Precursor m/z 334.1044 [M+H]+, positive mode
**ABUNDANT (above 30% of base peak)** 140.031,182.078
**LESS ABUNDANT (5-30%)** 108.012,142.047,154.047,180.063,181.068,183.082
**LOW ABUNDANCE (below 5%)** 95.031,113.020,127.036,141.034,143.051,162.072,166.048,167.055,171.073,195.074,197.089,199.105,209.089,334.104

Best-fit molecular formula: C13H17F2N3O3S. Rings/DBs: 6. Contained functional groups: amide, aniline nitrogen, sulfonamide, benzene ring, pyrrolidine, aryl fluoride. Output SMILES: CS(=O)(=O)NCC(=O)NC1CCN(c2ccc(F)cc2F)C1. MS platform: Bruker timsTOF Pro 2. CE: 40 eV.
